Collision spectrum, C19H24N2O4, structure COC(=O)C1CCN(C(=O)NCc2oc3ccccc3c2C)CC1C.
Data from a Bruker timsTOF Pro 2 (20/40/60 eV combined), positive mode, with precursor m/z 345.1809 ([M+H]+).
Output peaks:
data = {
    79.055: 2,
    81.071: 7,
    91.055: 4,
    112.113: 3,
    115.055: 8,
    117.071: 3,
    124.077: 10,
    127.055: 3,
    141.092: 2,
    145.066: 63,
    152.072: 4,
    156.103: 49,
    184.098: 100,
    213.124: 12
}
Collision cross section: 186.4
